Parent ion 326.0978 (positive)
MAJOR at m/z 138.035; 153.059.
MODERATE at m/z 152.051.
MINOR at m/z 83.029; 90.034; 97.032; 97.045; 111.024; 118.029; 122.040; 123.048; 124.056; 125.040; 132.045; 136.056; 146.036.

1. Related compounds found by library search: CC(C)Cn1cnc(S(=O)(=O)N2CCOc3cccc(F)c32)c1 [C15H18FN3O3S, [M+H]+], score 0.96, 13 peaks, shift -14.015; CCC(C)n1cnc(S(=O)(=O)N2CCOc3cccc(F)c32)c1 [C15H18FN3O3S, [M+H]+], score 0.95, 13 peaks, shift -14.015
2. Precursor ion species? [M+H]+
3. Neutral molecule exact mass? 325.0896
4. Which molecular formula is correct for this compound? C14H16FN3O3S
5. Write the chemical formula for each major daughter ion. 152.051 C8H7FNO+; 138.035 C7H5FNO+; 124.056 C7H7FN+; 111.024 C6H4FO+; 83.029 C5H4F+
6. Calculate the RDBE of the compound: 8
7. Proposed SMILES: CC(C)n1cnc(S(=O)(=O)N2CCOc3cccc(F)c32)c1
8. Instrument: Bruker timsTOF Pro 2
9. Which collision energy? 60 eV
10. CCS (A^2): 171.6
